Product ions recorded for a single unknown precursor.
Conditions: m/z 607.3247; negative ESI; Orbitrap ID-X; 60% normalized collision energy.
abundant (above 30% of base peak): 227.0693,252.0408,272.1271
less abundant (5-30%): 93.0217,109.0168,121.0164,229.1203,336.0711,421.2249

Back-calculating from [M+HCOO]-, 607.3247 - 44.9982 yields a neutral mass of 562.3265 Da.
Accurate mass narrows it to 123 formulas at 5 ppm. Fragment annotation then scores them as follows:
C29H44F2N6OS -0.1 ppm, 97%
C27H47FN2O9 -0.1 ppm, 97%
C31H50N2O3S2 +0.4 ppm, 97%
C31H42N6O4 -0.5 ppm, 97%
C25H43N10O3P +1.4 ppm, 97%
Fragment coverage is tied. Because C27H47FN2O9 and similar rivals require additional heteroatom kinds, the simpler C31H42N6O4 is chosen (-0.5 ppm; RDBE 14).
Fragment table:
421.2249 C24H29N4O3-, loss of C8H14N2O3
252.0408 C13H6N3O3-, loss of C19H37N3O3
Observed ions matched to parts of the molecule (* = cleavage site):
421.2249 *C(=O)Nc1ccc(NC(=O)c2ccc(OC3CC(C)(C)N(CC)C(C)(C)C3)cn2)cc1
252.0408 *Oc1ccc(C(=O)Nc2ccc(NC(*)=O)cc2)nc1
The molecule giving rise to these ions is CCN1C(C)(C)CC(Oc2ccc(C(=O)Nc3ccc(NC(=O)Nc4cc(C(C)(C)C)on4)cc3)nc2)CC1(C)C (C31H42N6O4).
